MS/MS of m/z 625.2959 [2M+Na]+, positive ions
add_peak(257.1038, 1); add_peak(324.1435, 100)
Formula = C15H19N5O2
Fragments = 324.1435 C15H19N5NaO2+
Smiles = CN(CCC(N)=O)C(=O)c1cccc(Nc2cnn(C)c2)c1
Instrument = Bruker timsTOF Pro 2
Collision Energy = 40 eV
Ccs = 237.5
